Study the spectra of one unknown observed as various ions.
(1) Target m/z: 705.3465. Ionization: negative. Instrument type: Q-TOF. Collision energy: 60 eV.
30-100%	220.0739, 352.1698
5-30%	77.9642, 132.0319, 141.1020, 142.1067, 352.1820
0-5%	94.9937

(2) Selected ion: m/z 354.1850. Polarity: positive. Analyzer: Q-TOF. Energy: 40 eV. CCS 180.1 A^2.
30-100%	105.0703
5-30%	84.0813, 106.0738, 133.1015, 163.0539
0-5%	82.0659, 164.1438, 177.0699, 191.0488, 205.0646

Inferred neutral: 353.1769 from 705.3465 as [2M-H]-; 353.1777 from 354.1850 as [M+H]+
1. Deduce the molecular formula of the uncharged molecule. C17H27N3O3S
2. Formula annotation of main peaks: from the [M+H]+ precursor, 163.0539 C5H11N2O2S+; 133.1015 C10H13+; 105.0703 C8H9+; 84.0813 C5H10N+; 82.0659 C5H8N+
3. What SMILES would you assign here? C1CN(S(N)(=O)=O)CCC1C(=O)N(C)C(C)Cc1ccccc1C
4. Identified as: N-methyl-N-[1-(2-methylphenyl)propan-2-yl]-1-sulfamoylpiperidine-4-carboxamide
